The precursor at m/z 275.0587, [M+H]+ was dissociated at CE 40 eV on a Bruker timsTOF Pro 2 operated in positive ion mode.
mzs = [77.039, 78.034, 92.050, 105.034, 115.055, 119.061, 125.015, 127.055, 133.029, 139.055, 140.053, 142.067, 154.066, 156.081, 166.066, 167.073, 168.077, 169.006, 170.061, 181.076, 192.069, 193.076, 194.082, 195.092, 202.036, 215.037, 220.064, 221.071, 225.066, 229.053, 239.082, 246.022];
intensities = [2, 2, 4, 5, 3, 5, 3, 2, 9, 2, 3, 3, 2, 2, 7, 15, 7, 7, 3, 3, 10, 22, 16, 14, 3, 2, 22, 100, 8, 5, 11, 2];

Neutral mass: 274.0509. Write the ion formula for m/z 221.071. C14H9N2O+. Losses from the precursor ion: ClH (hydrogen chloride) to 239.082. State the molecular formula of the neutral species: C14H11ClN2O2. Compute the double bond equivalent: 10. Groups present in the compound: carboxylic acid; benzene ring; aryl chloride. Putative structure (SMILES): CC(=Cc1cccc(C(=O)O)c1Cl)c1cnccn1.
